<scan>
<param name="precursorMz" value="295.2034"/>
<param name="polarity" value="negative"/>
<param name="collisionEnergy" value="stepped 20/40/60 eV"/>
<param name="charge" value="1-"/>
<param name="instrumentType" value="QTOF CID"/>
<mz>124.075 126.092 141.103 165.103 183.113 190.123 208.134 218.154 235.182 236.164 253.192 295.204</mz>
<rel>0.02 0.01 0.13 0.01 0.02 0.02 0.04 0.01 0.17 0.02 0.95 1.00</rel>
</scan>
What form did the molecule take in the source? [M-H]-
Assign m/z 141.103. C7H13N2O-
State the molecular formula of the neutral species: C16H28N2O3
What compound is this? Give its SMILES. CC(=O)NC(CC1CCC1)C(=O)NC1CCC(CO)CC1
What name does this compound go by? (2R)-3-cyclobutyl-2-acetamido-N-[(1r,4r)-4-(hydroxymethyl)cyclohexyl]propanamide
